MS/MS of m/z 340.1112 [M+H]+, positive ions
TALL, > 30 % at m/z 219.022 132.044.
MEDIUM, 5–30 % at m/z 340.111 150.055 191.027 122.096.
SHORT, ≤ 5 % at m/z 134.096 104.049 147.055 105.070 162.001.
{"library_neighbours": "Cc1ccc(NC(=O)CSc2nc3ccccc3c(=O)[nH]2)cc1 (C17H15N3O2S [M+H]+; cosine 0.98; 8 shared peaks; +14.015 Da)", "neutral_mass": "339.1041", "formula": "C18H17N3O2S", "groups": "amide, thioether, benzene ring, pyrimidine", "smiles": "Cc1cccc(C)c1NC(=O)CSc1nc(=O)c2ccccc2[nH]1", "instrument": "Orbitrap ID-X", "collision_energy": "NCE 15/20/60 merged"}
